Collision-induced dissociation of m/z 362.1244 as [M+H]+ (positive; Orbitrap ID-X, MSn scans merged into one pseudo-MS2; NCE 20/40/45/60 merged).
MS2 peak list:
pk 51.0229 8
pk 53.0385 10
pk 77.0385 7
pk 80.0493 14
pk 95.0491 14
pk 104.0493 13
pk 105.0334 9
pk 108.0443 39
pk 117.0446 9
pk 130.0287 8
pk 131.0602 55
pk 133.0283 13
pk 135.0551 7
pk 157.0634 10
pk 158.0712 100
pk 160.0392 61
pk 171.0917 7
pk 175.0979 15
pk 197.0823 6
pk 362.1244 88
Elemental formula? C19H15N5O3. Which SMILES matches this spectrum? O=C(CN1C(=O)c2ccccc2C1=O)NCc1cccnc1-n1ccnc1.
